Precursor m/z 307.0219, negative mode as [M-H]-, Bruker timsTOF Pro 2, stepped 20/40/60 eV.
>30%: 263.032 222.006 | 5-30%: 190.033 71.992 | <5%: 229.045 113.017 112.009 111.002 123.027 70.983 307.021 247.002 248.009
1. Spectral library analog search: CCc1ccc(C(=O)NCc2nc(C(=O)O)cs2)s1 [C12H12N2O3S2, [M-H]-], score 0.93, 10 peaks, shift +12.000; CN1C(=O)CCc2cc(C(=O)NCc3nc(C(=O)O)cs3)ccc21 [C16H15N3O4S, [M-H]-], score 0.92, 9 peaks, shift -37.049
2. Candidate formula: C13H12N2O3S2
3. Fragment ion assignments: 263.032 C12H11N2OS2-, 113.017 C4H5N2S-, 111.002 C4H3N2S-
4. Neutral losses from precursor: CO2 (carbon dioxide) to 263.032
5. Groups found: carboxylic acid, amide, thiophene, thiazole
6. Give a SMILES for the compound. O=C(O)c1csc(CNC(=O)c2sccc2C2CC2)n1
